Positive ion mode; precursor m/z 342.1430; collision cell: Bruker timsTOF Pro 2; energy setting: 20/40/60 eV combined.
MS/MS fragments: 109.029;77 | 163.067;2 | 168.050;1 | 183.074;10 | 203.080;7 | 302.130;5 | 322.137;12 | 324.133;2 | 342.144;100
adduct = [M+H]+
formula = C16H18F3N3O2
smiles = Cc1occc1C(=O)N(C)CC1CCc2nc(C(F)(F)F)cn2C1
